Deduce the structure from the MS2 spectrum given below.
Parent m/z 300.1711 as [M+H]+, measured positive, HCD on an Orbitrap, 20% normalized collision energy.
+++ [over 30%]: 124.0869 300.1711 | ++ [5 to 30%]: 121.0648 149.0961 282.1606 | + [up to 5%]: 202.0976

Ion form [M+H]+; neutral M computed as 300.1711 - 1.0073 = 299.1638.
Tolerance 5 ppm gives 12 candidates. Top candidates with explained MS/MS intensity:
C17H21N3O2 +1.5 ppm, 100%
C14H22FN3O3 -2.3 ppm, 98%
C12H22ClN7 +4.4 ppm, 82%
Most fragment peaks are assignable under C17H21N3O2, so it is kept (+1.5 ppm, RDBE 9).
Fragment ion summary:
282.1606 C17H20N3O+, loss of water (H2O)
149.0961 C10H13O+, loss of C7H9N3O
124.0869 C6H10N3+, loss of C11H12O2
121.0648 C8H9O+, loss of C9H13N3O; methoxybenzyl
Assign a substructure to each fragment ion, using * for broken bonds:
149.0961 *C(C)Cc1ccc(OC)cc1
124.0869 *Nc1cc(C2CC2)[nH]n1
121.0648 *Cc1ccc(OC)cc1
Confirmed: COc1ccc(CC(C)C(=O)Nc2cc(C3CC3)[nH]n2)cc1 (C17H21N3O2).
Stereoisomers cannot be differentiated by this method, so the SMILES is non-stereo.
